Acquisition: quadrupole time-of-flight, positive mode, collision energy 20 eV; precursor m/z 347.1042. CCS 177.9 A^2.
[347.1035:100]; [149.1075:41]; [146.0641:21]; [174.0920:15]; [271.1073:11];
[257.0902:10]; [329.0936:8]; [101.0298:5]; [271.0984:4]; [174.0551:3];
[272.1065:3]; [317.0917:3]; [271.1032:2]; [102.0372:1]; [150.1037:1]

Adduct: [M+H]+
Formula: C15H17F3N2O2S
Fragments: 329.0936 C15H16F3N2OS+; 317.0917 C14H16F3N2OS+; 271.1073 C13H17F2N2S+; 257.0902 C12H12F3N2O+; 146.0641 C6H12NOS+; 101.0298 C4H7NS+
Neutral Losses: H2O (water) to 329.0936; CH2O (formaldehyde) to 317.0917
Smiles: O=C1C(N2CCS(=O)CC2)CCN1c1ccc(C(F)(F)F)cc1
